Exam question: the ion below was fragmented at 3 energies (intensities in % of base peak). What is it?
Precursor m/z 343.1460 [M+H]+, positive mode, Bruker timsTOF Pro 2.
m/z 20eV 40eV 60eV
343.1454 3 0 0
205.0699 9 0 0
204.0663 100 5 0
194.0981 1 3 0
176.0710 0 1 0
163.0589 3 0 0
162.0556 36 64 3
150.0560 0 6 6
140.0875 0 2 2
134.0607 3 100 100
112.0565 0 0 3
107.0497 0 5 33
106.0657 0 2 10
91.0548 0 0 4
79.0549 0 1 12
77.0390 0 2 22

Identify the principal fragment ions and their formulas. 204.0663 C11H10NO3+, 107.0497 C7H7O+, 106.0657 C7H8N+, 77.0390 C6H5+
What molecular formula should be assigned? C19H19FN2O3
Write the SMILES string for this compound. CCN(C(=O)CCN1C(=O)COc2ccccc21)c1cccc(F)c1
